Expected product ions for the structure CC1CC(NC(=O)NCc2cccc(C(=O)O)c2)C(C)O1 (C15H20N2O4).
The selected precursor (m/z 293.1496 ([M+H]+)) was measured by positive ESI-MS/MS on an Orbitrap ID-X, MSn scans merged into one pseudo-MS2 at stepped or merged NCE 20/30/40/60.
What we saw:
43.018	164 C2H3O+
45.033	46 C2H5O+
51.023	40 C4H3+
55.054	81 C4H7+
56.049	231 C3H6N+
57.033	38 C3H5O+
72.081	302 C4H10N+
74.060	918 C3H8NO+
77.038	40 C6H5+
79.054	71 C6H7+
81.070	57 C6H9+
95.049	105 C6H7O+
98.096	111 C6H12N+
99.080	113 C6H11O+
107.049	37 C7H7O+
116.107	1000 C6H14NO+
135.044	357 C8H7O2+
152.070	82 C8H10NO2+
195.077	107 C9H11N2O3+
293.150	507 C15H21N2O4+
